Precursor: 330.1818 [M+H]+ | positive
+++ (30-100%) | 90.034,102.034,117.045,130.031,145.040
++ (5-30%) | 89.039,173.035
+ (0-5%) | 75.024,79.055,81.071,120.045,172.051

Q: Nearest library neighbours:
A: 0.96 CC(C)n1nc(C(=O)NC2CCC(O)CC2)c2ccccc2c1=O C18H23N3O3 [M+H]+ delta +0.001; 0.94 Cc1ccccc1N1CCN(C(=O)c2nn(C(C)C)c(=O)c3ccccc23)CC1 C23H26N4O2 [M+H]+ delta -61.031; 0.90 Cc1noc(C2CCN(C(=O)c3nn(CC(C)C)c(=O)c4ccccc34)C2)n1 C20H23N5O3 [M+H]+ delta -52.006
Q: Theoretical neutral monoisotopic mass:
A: 329.1739
Q: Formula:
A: C18H23N3O3
Q: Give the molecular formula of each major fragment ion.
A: 173.035 C9H5N2O2+; 172.051 C9H6N3O+; 145.040 C8H5N2O+; 130.031 C8H4NO+; 117.045 C7H5N2+; 81.071 C6H9+
Q: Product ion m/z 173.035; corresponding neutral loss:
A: C9H19NO
Q: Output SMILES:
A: CC(C)n1nc(C(=O)NC2CCCCC2O)c2ccccc2c1=O
Q: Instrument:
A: Bruker timsTOF Pro 2
Q: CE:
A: 60 eV
Q: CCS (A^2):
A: 179.3
